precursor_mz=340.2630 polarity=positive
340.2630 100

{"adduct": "[M+H]+", "formula": "C23H33NO", "precursor_ion": "C23H34NO+", "instrument": "Orbitrap ID-X", "collision_energy": "NCE 20%"}
